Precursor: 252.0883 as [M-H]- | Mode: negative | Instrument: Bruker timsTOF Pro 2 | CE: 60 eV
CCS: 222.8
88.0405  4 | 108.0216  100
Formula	C12H15NO5
Rdbe	6
Smiles	COc1ccccc1OCC(=O)NC(C)C(=O)O
Name	2-[2-(2-methoxyphenoxy)acetamido]propanoic acid
